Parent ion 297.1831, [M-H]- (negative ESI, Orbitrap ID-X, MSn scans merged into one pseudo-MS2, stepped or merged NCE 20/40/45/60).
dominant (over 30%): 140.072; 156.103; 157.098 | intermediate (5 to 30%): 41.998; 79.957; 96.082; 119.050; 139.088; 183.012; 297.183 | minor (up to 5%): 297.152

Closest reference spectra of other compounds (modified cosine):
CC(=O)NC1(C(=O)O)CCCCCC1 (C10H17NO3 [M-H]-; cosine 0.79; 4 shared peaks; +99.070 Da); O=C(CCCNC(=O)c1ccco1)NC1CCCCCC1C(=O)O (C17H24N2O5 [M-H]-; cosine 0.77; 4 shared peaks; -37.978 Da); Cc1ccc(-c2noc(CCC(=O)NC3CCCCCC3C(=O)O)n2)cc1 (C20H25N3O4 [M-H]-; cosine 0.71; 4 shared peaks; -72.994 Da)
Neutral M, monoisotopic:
298.1893
Determine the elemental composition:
C15H26N2O4
Which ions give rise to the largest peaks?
157.098 C7H13N2O2-; 156.103 C8H14NO2-; 140.072 C7H10NO2-; 139.088 C7H11N2O-; 119.050 C8H7O-; 96.082 C6H10N-; 41.998 CNO-
If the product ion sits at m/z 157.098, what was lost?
C8H12O2
Diagnostic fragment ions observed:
41.998 = cyanate
SMILES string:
CC(C)(C)C(=O)NCC(=O)N1CCC(CCC(=O)O)CC1
